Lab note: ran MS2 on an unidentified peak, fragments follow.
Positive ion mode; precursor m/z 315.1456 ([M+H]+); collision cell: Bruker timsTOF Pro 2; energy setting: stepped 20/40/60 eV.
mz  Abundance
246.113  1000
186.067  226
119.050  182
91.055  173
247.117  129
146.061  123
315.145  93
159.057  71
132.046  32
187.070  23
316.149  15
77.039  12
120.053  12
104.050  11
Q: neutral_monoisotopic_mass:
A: 314.1379
Q: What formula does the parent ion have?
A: C16H19N4O3+
Q: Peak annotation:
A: 246.113 C14H16NO3+; 186.067 C10H8N3O+; 119.050 C8H7O+
Q: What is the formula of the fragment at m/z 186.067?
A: C10H8N3O+
Q: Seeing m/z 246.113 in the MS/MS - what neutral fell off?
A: C2H3N3
Q: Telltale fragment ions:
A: 91.055 = benzyl/tropylium
Q: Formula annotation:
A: C16H18N4O3
Q: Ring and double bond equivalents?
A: 10
Q: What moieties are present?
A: carboxylic acid, amide, benzene ring, pyrrolidine
Q: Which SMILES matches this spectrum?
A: CC1(C(=O)O)CCN(C(=O)c2ccccc2Cn2cncn2)C1
Q: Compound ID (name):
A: 3-methyl-1-{2-[(1H-1,2,4-triazol-1-yl)methyl]benzoyl}pyrrolidine-3-carboxylic acid
